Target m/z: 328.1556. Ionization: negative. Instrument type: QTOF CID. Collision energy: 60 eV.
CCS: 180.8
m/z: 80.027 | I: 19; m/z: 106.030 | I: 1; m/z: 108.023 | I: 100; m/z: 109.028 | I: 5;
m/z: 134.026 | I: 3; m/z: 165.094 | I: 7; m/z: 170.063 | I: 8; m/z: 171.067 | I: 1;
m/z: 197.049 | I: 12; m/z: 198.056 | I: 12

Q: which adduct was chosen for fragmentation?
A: [M-H]-
Q: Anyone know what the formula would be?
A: C19H23NO4
Q: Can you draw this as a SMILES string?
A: COc1ccc(NC(=O)COc2cccc(OCC(C)C)c2)cc1
Q: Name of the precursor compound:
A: N-(4-methoxyphenyl)-2-[3-(2-methylpropoxy)phenoxy]acetamide
